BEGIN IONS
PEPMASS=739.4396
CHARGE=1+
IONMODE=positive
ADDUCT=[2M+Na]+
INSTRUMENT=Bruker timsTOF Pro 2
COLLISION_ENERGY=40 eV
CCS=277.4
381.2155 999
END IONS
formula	C21H30N2O3
precursor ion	C42H60N4NaO6+
fragments	381.2155 C21H30N2NaO3+
